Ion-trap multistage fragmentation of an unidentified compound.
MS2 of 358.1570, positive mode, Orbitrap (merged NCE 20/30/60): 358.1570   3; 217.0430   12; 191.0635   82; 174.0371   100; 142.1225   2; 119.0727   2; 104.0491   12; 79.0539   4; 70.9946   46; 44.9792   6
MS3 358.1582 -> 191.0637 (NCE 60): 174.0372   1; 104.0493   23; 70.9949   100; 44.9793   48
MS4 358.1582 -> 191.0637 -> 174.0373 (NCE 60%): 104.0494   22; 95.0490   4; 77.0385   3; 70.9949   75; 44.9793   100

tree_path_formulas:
C19H24N3O2S+ -(C9H13NO2)-> C10H11N2S+ -(H3N)-> C10H8NS+
1. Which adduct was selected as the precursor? [M+H]+
2. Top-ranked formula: C19H23N3O2S
3. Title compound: 1-(octahydro-1-benzofuran-4-yl)-3-[(2-phenyl-1,3-thiazol-4-yl)methyl]urea
4. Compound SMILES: O=C(NCc1csc(-c2ccccc2)n1)NC1CCCC2OCCC12
